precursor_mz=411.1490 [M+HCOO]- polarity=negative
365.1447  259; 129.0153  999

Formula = C17H20F2N4O3
Fragments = 365.1447 C17H19F2N4O3-, 129.0153 C6H3F2O-
Neutral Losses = CH2O2 (formic acid from the adduct) to 365.1447
Groups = alcohol; benzene ring; morpholine; pyrimidine; aryl fluoride
Name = 1-(3,4-difluorophenoxy)-3-{[6-(morpholin-4-yl)pyrimidin-4-yl]amino}propan-2-ol
Smiles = OC(CNc1cc(N2CCOCC2)ncn1)COc1ccc(F)c(F)c1
Instrument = Bruker timsTOF Pro 2
Collision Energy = 20 eV
Ccs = 194.1
